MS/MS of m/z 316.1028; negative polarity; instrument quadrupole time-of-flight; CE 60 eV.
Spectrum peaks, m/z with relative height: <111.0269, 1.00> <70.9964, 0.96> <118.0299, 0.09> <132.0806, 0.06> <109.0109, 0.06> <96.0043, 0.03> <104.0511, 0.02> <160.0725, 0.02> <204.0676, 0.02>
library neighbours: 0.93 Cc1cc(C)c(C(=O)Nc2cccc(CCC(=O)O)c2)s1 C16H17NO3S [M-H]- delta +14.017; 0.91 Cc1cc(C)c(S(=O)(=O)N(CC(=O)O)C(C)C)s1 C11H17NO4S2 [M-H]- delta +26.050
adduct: [M-H]-
formula: C17H19NO3S
precursor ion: C17H18NO3S-
fragments: 132.0806 C9H10N-; 118.0299 C7H4NO-; 111.0269 C6H7S-; 109.0109 C6H5S-; 96.0043 C5H4S-
smiles: C(=O)(Nc1ccc(CC(C)C(=O)O)cc1)c1sc(C)cc1C
name: 3-[4-(3,5-dimethylthiophene-2-amido)phenyl]-2-methylpropanoic acid
